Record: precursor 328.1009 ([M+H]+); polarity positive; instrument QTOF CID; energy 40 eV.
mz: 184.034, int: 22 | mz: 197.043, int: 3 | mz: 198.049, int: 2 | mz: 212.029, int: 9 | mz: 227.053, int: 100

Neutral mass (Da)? 327.0929. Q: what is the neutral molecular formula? C18H17NO3S. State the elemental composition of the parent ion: C18H18NO3S+. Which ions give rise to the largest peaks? 227.053 C14H11OS+, 212.029 C13H8OS+, 184.034 C12H8S+. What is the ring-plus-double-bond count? 11. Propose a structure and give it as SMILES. Cc1ccc(C(=O)N2CC(C(=O)O)C2)c(Sc2ccccc2)c1.
